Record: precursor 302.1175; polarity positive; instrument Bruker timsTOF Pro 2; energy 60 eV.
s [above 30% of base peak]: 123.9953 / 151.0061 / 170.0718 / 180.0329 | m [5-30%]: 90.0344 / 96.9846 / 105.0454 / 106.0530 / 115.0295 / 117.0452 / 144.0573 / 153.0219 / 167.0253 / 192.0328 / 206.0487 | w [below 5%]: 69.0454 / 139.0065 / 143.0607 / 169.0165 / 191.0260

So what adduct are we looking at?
[M+H]+
Formula:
C15H16ClN5
Composition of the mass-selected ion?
C15H17ClN5+
functional_groups:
nitrile; pyridine; piperidine; imidazole; aryl chloride
What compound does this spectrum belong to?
5-chloro-6-[4-(1H-imidazol-1-yl)piperidin-1-yl]-2-methylpyridine-3-carbonitrile
What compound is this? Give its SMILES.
Cc1nc(N2CCC(n3ccnc3)CC2)c(Cl)cc1C#N
